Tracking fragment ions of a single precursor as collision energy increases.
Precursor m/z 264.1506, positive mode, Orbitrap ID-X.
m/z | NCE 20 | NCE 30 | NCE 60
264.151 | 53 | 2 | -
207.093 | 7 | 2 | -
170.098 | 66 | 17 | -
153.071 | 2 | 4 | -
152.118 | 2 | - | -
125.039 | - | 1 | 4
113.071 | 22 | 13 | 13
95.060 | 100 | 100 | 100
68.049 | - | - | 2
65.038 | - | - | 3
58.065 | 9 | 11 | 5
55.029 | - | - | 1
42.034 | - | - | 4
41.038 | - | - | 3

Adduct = [M+H]+
Fragments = 170.098 C9H13FNO+; 95.060 C5H7N2+; 58.065 C3H8N+
Formula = C14H18FN3O
Smiles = Cc1cc(CNC(C)COc2ccc(F)cc2)n[nH]1
